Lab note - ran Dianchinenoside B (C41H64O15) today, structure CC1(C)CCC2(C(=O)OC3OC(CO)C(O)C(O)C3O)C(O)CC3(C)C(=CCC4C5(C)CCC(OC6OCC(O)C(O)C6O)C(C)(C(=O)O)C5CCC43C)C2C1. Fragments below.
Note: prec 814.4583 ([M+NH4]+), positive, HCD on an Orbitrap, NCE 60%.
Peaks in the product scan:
strong (>30%): 81.0696 [C6H9+] 93.0695 [C7H9+] 95.0853 [C7H11+] 105.0697 [C8H9+] 107.0853 [C8H11+] 119.0854 [C9H11+] 131.0854 [C10H11+] 133.1011 [C10H13+] 145.1011 [C11H13+] 147.1168 [C11H15+] 159.1168 [C12H15+] 173.1325 [C13H17+] 175.1483 [C13H19+] 187.1483 [C14H19+] 201.1639 [C15H21+] 203.1432 [C14H19O+]
